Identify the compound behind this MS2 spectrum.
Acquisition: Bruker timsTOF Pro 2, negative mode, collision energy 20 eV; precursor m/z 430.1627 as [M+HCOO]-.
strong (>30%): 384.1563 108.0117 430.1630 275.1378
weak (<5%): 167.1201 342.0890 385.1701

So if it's [M+HCOO]-, the molecule itself is 430.1627 - 44.9982 = 385.1645 Da.
Mass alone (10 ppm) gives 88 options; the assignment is C15H26F3N3O3S, error -0.5 ppm, RDBE 3.
Main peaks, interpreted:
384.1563 C15H25F3N3O3S-, loss of formic acid from the adduct (CH2O2)
275.1378 C13H18F3N2O-, loss of C3H9NO4S
108.0117 C2H6NO2S-, loss of C14H21F3N2O3
Parts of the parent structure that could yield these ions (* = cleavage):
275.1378 *C1CN(C(=O)NCC2CC(C)(C)C2)CC1C(F)(F)F
108.0117 *S(=O)(=O)N(C)C
Compound: CN(C)S(=O)(=O)C1CN(C(=O)NCC2CC(C)(C)C2)CC1C(F)(F)F; Formula: C15H26F3N3O3S
